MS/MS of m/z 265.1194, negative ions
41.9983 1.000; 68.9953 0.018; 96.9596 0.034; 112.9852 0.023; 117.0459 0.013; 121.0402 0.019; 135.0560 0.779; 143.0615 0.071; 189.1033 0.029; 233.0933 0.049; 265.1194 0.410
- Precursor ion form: [M-H]-
- Candidate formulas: C13H18N2O4 (+0.1 ppm), C13H24ClFS (-1.7 ppm), C8H19ClN6O2 (+3.3 ppm), C7H19N6O3P (+4.0 ppm); 7 CHNOPSFCl formulas within 5 ppm
- Top-ranked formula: C13H18N2O4
- Characteristic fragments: 41.9983 = cyanate
- Molecular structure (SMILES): COCC(C)(CC(=O)O)NC(=O)c1cccc(C)n1
- Instrument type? Orbitrap ID-X, MSn scans merged into one pseudo-MS2
- Collision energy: merged NCE 20/30/40/60
